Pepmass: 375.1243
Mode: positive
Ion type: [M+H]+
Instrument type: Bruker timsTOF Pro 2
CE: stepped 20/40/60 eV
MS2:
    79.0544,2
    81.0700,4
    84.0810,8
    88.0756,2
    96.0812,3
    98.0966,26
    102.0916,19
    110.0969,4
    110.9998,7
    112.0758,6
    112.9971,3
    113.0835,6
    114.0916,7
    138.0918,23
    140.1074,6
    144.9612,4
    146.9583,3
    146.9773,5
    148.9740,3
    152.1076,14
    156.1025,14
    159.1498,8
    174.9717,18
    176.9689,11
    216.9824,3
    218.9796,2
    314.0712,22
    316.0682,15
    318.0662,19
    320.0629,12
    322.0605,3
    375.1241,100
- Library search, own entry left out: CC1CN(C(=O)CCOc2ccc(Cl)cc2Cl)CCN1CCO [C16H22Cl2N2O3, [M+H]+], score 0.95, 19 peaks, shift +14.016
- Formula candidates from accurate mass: C17H24Cl2N2O3 (+1.7 ppm), C18H21F3O3S (+1.8 ppm), C12H22F3N4O2PS (+4.6 ppm), C10H20ClF5N4O3 (+7.0 ppm); 126 CHNOPSFCl formulas within 10 ppm
- Identify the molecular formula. C17H24Cl2N2O3
- Interpret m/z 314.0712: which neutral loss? C2H7NO
- Give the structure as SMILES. CC1CN(C(=O)CCOc2ccc(Cl)cc2Cl)CC(C)N1CCO
